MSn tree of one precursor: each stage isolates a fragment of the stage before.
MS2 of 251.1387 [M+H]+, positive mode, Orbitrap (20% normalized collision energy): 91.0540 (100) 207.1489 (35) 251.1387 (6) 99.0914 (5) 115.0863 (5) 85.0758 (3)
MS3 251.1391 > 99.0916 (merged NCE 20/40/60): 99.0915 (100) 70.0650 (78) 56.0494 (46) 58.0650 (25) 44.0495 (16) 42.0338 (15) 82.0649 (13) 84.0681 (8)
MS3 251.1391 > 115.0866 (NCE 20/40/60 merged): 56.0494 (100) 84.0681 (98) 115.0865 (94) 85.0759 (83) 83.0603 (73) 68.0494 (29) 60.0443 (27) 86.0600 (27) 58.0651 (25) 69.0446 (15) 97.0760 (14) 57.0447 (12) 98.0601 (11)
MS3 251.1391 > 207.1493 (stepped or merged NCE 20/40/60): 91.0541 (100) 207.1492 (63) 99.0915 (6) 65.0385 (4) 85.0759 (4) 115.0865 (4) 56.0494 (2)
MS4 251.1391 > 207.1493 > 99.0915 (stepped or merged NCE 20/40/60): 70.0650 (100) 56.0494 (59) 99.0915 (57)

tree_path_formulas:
C13H19N2O3+ -(C8H8O3)-> C5H11N2+
C13H19N2O3+ -(C8H8O2)-> C5H11N2O+
C13H19N2O3+ -(CO2)-> C12H19N2O+ -(C7H8O)-> C5H11N2+
{"formula": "C13H18N2O3", "smiles": "O=C(OCc1ccccc1)N1CCNCC1CO"}
